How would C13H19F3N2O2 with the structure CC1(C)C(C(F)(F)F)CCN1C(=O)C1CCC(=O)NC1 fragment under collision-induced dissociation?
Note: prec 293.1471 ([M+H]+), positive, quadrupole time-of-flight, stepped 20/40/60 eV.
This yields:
strong (>30%): 293.148
medium (5-30%): 98.061 128.088 152.069 168.100 264.121
weak (<5%): 109.045 111.061 126.056 131.067 148.094 180.101 236.125 253.134
CCS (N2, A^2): 163.2
